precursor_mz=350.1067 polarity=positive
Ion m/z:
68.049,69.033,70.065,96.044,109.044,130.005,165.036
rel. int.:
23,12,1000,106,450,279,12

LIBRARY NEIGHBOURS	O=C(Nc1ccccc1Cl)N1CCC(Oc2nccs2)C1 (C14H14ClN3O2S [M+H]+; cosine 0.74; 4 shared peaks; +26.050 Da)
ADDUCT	[M+H]+
CANDIDATE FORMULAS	C17H17ClFN3O2 (+0.3 ppm), C18H15N5OS (-0.9 ppm), C15H16FN5O2S (-4.2 ppm), C13H19NO10 (-4.2 ppm); 40 CHNOPSFCl formulas within 5 ppm
FORMULA	C17H17ClFN3O2
PRECURSOR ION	C17H18ClFN3O2+
DIAGNOSTIC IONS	109.044 = fluorobenzyl, 70.065 = pyrrolinium (proline/pyrrolidine immonium)
SMILES	O=C(NCc1ccc(F)cc1)N1CCC(Oc2ccncc2Cl)C1
INSTRUMENT	Orbitrap ID-X
COLLISION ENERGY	60% (normalized)
